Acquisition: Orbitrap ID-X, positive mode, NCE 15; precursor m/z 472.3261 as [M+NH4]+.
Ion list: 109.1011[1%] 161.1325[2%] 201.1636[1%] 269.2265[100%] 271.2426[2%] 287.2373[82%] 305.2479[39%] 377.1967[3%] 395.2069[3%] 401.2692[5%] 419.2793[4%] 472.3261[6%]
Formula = C25H42O7
Fragments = 419.2793 C25H39O5+, 401.2692 C25H37O4+, 305.2479 C20H33O2+, 287.2373 C20H31O+, 269.2265 C20H29+
Class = Prenol lipids / Diterpenoids
Smiles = C=C1C(OC2OCC(O)C(O)C2O)CC2C(C)(C)C(O)CCC2(C)C1CCC(C)=CCO
